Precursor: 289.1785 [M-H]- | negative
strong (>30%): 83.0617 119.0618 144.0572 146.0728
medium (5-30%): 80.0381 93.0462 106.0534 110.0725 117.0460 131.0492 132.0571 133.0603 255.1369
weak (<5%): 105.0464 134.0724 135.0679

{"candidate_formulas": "C14H22N6O (+0.9 ppm), C14H30N2S2 (+2.5 ppm), C11H23FN6O2 (-3.0 ppm), C13H26N2O5 (+5.5 ppm), C18H26O3 (-8.3 ppm); 12 CHNOPSFCl formulas within 10 ppm", "formula": "C14H22N6O", "groups": "methoxy; tertiary amine; pyrrolidine; imidazole", "name": "5-{[(4R)-2-(1H-imidazol-2-yl)-4-methoxypyrrolidin-1-yl]methyl}-1-propyl-1H-1,2,4-triazole", "smiles": "CCCn1ncnc1CN1CC(OC)CC1c1ncc[nH]1", "instrument": "Bruker timsTOF Pro 2", "collision_energy": "40 eV", "ccs": "165.9"}
